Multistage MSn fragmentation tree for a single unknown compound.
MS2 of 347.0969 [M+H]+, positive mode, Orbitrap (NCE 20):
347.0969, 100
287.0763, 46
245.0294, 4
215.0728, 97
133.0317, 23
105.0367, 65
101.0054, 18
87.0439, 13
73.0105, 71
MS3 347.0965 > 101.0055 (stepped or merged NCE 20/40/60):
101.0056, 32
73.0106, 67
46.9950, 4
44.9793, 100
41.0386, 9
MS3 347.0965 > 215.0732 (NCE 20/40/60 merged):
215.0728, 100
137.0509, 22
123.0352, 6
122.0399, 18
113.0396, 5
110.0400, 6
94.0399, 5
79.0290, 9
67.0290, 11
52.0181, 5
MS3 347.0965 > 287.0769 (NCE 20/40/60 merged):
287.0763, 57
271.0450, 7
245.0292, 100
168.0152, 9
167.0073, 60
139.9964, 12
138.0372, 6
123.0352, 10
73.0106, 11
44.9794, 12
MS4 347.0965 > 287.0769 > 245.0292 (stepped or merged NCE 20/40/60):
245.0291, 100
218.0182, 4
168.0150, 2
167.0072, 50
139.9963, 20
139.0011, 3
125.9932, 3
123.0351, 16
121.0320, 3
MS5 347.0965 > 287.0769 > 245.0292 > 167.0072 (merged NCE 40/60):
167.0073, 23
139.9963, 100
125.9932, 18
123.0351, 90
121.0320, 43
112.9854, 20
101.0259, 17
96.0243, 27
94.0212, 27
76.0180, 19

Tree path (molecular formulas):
C16H16FN4O2S+ -(C12H11FN4O)-> C4H5OS+
C16H16FN4O2S+ -(C5H8O2S)-> C11H8FN4+
C16H16FN4O2S+ -(C2H4O2)-> C14H12FN4S+ -(C3H6)-> C11H6FN4S+
FORMULA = C16H15FN4O2S
SMILES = CCC(Sc1ccc2nnc(-c3cccc(F)c3)n2n1)C(=O)OC
